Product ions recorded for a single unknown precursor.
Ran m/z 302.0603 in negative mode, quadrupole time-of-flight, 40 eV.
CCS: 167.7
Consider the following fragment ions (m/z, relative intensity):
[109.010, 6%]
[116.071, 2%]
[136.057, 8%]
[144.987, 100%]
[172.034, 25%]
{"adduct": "[M-H]-", "formula": "C13H15ClFNO4", "smiles": "CCN(CCC(=O)O)C(=O)COc1ccc(F)c(Cl)c1", "name": "3-[2-(3-chloro-4-fluorophenoxy)-N-ethylacetamido]propanoic acid"}
